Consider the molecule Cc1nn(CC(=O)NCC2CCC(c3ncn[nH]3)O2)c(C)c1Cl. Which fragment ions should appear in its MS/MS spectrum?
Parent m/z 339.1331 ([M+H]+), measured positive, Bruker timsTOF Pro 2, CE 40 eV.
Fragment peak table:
96.056, 4
98.035, 15
107.061, 4
108.056, 9
116.027, 4
124.087, 4
134.072, 42
143.037, 100
151.099, 6
152.082, 19
169.109, 10
171.032, 10
